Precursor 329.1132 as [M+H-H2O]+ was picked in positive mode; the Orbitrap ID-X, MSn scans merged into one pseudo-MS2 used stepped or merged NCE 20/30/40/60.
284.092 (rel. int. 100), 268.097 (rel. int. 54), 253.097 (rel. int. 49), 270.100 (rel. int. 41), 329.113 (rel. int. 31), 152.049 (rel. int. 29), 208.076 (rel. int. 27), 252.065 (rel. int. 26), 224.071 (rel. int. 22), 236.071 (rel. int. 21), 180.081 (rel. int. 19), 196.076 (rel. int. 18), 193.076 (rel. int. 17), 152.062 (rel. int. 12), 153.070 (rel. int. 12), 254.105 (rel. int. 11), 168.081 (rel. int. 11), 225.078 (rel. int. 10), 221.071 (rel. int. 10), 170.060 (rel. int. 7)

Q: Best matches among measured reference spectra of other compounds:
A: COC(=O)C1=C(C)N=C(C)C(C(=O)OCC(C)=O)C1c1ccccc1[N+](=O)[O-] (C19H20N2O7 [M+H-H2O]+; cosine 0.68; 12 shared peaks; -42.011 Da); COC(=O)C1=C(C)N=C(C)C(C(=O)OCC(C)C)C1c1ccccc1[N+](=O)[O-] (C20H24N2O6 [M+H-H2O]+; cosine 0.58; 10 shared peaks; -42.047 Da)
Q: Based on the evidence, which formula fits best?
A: C17H18N2O6
Q: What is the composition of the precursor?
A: C17H17N2O5+
Q: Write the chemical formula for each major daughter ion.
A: 284.092 C16H14NO4+, 270.100 C15H14N2O3+, 268.097 C16H14NO3+, 253.097 C15H13N2O2+, 252.065 C15H10NO3+
Q: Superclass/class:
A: Hydropyridines
Q: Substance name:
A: nifedipine
Q: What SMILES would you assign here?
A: COC(=O)C1=C(C)NC(C)=C(C(=O)OC)C1c1ccccc1[N+](=O)[O-]
